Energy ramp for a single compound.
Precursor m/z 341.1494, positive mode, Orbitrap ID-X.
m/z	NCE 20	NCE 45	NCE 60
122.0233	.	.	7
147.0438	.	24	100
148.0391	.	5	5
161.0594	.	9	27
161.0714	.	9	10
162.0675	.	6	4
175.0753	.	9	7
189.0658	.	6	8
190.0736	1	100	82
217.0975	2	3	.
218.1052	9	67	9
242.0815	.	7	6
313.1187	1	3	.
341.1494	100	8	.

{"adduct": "[M+H]+", "formula": "C19H20N2O4", "smiles": "CCOc1ccc(-c2n[nH]c(C)c2Oc2cccc(OC)c2)c(O)c1"}
